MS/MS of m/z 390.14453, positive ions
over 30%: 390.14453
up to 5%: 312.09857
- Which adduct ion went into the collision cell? [M+H]+
- So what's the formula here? C22H19N3O4
- Substructure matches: carboxylic acid, methoxy, benzene ring, pyridine, pyrazole
- Proposed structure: CCOc1ccc(-c2[nH]nc3nc(-c4cccc(OC)c4)cc(C(=O)O)c23)cc1
- Which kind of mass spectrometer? Orbitrap ID-X
- Which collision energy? NCE 15%
